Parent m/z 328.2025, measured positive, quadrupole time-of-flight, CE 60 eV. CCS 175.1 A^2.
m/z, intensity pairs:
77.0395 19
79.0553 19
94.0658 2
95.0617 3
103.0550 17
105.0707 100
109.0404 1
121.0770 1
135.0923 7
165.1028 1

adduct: [M+H]+
neutral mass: 327.1947
formula: C19H25N3O2
fragments: 105.0707 C8H9+; 79.0553 C6H7+; 77.0395 C6H5+
diagnostic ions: 77.0395 = phenyl
rdbe: 9
name: (2R,3R)-N-methyl-2-(1-methyl-1H-pyrazol-4-yl)-N-[(2-methylphenyl)methyl]oxane-3-carboxamide
smiles: Cc1ccccc1CN(C)C(=O)C1CCCOC1c1cnn(C)c1
